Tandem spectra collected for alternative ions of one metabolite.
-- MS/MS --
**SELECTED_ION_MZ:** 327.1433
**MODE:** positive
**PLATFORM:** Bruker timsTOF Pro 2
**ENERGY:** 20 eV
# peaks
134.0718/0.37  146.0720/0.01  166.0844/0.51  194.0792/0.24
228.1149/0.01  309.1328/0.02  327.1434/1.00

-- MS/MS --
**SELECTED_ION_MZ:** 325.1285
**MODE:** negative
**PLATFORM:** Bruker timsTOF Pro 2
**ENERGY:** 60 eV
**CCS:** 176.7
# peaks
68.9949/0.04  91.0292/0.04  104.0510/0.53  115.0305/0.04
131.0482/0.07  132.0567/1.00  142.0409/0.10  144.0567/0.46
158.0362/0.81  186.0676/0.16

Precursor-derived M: 326.1360 from 327.1433 as [M+H]+, 326.1358 from 325.1285 as [M-H]-.
Question: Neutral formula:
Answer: C15H17F3N4O
Question: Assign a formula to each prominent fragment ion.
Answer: from the [M+H]+ precursor, 194.0792 C8H11F3NO+, 166.0844 C7H11F3N+
Question: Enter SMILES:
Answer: C1C(C(=O)Nc2ccc3c[nH]nc3c2)CCCN1CC(F)(F)F
